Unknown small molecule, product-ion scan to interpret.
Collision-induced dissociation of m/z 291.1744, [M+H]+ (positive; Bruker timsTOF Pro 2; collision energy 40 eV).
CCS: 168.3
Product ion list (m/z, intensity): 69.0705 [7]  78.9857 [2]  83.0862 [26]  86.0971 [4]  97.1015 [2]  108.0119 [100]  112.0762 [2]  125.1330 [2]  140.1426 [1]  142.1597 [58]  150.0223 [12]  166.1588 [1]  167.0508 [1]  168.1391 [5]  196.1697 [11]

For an [M+H]+ ion, the uncharged species has mass 291.1744 - 1.0073 = 290.1671 Da.
The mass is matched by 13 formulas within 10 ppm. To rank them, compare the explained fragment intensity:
C13H26N2O3S +2.4 ppm, 93%
C11H20F2N6O +1.6 ppm, 88%
C13H24ClFN4 -0.8 ppm, 42%
C14H19FN6 +5.5 ppm, 42%
Looks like C13H26N2O3S is the answer: fragments fit, +2.4 ppm, RDBE 2.
Explained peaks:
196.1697 C12H22NO+, loss of CH5NO2S
168.1391 C10H18NO+, loss of C3H9NO2S
150.0223 C4H8NO3S+, loss of C9H19N
142.1597 C9H20N+, loss of C4H7NO3S
108.0119 C2H6NO2S+, loss of C11H21NO
83.0862 C6H11+, loss of C7H16N2O3S
69.0705 C5H9+, loss of C8H18N2O3S
Rough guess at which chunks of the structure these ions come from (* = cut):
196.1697 *CCC(=O)N1CCCC1CC(C)(C)C
168.1391 *C(=O)N1CCCC1CC(C)(C)C
150.0223 *C(=O)CCNS(C)(=O)=O
142.1597 *N1CCCC1CC(C)(C)C
Spectrum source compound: CC(C)(C)CC1CCCN1C(=O)CCNS(C)(=O)=O, C13H26N2O3S.
